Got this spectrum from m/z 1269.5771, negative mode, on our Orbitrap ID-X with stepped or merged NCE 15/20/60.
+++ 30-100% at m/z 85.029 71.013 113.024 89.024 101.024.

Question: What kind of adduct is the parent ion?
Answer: [M+HCOO]-
Question: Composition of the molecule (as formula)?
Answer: C57H92O28
Question: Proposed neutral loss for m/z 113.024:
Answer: C53H88O27
Question: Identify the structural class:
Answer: Prenol lipids / Terpene glycosides
Question: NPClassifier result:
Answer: Terpenoids > Triterpenoids
Question: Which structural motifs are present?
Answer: ester, alcohol, glycoside
Question: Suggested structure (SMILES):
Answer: CC1OC(OC2C(OC(=O)C34CCC(C)(C)CC3C3=CCC5C6(C)CC(O)C(OC7OC(CO)C(O)C(O)C7O)C(C)(CO)C6C(O)CC5(C)C3(C)CC4O)OCC(O)C2O)C(O)C(O)C1OC1OCC(O)C(OC2OCC(O)(CO)C2O)C1O
Question: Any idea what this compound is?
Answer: Butyroside B
